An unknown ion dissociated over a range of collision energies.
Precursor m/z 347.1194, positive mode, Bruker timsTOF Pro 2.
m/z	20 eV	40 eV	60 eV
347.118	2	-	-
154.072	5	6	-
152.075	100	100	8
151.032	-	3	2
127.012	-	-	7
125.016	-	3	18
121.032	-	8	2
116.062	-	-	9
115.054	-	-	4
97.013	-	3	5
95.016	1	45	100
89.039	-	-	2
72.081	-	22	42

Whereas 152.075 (C5H14NO2S+) is the most intense fragment under gentle conditions, 95.016 (C2H7O2S+) prevails under harsh ones.
Adduct: [M+H]+. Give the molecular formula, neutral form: C15H23ClN2O3S. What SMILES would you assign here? CC(CS(C)(=O)=O)N(C)C(=O)NCCCc1ccc(Cl)cc1.
